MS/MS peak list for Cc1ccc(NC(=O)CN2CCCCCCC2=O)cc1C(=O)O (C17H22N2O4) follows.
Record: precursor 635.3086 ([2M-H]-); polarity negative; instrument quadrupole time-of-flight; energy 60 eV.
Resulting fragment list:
30-100%	273.161 [C16H21N2O2-]; 317.150 [C17H21N2O4-]
5-30%	106.066 [C7H8N-]; 140.108 [C8H14NO-]; 163.088 [C9H11N2O-]; 166.087 [C9H12NO2-]
CCS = 250.2
